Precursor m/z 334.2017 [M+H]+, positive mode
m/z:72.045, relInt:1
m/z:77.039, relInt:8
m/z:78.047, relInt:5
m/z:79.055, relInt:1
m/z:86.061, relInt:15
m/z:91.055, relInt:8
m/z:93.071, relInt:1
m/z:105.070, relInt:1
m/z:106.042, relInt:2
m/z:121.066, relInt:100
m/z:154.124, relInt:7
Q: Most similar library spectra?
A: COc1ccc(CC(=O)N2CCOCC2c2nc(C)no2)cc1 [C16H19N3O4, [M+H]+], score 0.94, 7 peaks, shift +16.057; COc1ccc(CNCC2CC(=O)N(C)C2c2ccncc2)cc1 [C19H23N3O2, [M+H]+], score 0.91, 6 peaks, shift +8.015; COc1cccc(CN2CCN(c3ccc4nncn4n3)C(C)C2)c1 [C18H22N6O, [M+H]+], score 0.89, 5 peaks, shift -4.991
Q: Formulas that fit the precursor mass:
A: C19H27NO4 (+1.2 ppm), C17H24FN5O (-6.2 ppm), C15H23N7O2 (+9.3 ppm); 21 CHNOPSFCl formulas within 10 ppm
Q: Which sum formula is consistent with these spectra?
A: C19H27NO4
Q: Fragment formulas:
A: 154.124 C9H16NO+; 121.066 C8H9O+; 91.055 C7H7+; 86.061 C4H8NO+; 77.039 C6H5+
Q: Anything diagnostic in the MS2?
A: 121.066 = methoxybenzyl; 91.055 = benzyl/tropylium; 77.039 = phenyl
Q: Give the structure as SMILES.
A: C1(C2COCCN2C(=O)CCc2ccc(OC)cc2)CCCC1O
Q: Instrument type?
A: Bruker timsTOF Pro 2
Q: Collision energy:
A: 60 eV
Q: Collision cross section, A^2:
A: 174.4
